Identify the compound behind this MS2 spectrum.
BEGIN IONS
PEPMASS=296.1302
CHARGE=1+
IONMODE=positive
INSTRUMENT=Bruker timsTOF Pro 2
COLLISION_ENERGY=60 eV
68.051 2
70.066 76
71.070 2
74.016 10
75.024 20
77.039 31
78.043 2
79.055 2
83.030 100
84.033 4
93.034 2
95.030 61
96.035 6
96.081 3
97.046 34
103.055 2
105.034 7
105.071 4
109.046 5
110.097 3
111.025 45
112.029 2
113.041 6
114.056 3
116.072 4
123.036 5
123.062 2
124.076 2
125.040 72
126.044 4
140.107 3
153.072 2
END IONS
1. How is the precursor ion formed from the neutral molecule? [M+H]+
2. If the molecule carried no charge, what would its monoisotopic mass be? 295.1220
3. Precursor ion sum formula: C15H19FNO4+
4. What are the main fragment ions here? 125.040 C7H6FO+, 83.030 C5H4F+, 70.066 C4H8N+
5. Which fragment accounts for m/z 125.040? C7H6FO+
6. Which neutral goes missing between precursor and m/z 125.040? C8H13NO3
7. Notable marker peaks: 109.046 = fluorobenzyl, 70.066 = pyrrolinium (proline/pyrrolidine immonium)
8. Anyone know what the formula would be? C15H18FNO4
9. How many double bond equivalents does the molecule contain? 7
10. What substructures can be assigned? carboxylic acid, amide, benzene ring, pyrrolidine, aryl fluoride
11. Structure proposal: CCC(Oc1ccccc1F)C(=O)N1CCCC1C(=O)O
